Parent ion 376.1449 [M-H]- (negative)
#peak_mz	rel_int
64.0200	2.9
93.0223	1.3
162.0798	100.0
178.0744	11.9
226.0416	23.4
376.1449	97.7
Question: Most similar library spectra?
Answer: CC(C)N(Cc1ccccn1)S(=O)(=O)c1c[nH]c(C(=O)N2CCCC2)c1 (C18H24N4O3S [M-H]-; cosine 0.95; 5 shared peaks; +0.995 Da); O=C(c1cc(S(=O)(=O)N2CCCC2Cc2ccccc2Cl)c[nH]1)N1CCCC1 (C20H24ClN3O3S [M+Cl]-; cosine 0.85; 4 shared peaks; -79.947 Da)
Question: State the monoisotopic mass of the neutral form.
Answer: 377.1522
Question: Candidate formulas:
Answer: C17H23N5O3S (0.0 ppm), C17H21ClFN7 (-2.4 ppm), C22H20FN3O2 (-4.7 ppm), C13H22F2N7O2P (-5.0 ppm); 94 CHNOPSFCl formulas within 10 ppm
Question: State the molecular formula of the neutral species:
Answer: C17H23N5O3S
Question: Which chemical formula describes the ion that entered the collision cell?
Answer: C17H22N5O3S-
Question: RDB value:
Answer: 9
Question: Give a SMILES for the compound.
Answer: O=S(=O)(c1c[nH]c(C(=O)N2CCCC2)c1)N(Cc1nccn1C)C1CC1
Question: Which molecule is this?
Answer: N-cyclopropyl-N-[(1-methyl-1H-imidazol-2-yl)methyl]-5-(pyrrolidine-1-carbonyl)-1H-pyrrole-3-sulfonamide
Question: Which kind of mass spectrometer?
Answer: Bruker timsTOF Pro 2
Question: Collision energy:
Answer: 20/40/60 eV combined
Question: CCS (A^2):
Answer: 191.1
